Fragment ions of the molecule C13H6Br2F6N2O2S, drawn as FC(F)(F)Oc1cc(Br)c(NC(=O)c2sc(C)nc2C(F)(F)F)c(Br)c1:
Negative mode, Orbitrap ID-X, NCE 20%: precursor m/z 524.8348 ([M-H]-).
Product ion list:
**dominant (> 30 %)** 78.9187 [Br-], 165.9943 [C5H3F3NS-]
**intermediate (5–30 %)** 291.8409 [C7HBr2FNO-], 357.8318 [C8HBr2F3NO2-], 524.8332 [C13H5Br2F6N2O2S-]
**minor (≤ 5 %)** 124.9678
